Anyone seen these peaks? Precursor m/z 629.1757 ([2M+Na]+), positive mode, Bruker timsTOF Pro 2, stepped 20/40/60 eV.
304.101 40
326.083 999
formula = C16H17NO3S
fragments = 326.083 C16H17NNaO3S+
